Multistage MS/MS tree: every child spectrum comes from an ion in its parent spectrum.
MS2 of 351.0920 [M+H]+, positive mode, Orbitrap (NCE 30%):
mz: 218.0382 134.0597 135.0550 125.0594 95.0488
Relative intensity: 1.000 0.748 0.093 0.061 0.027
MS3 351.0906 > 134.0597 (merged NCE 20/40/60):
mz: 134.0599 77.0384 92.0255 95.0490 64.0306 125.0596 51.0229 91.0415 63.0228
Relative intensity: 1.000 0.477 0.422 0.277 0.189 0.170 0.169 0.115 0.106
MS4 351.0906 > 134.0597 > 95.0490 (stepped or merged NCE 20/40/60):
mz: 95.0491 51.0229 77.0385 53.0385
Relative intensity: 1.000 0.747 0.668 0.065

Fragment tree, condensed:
C18H15N4O2S+ -(C10H7N3OS)-> C8H8NO+ -(C2HN)-> C6H7O+
Elemental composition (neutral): C18H14N4O2S. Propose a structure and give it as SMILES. c1(-c2cc3ccccc3o2)nnc2n1NC(c1ccc(OC)cc1)S2.
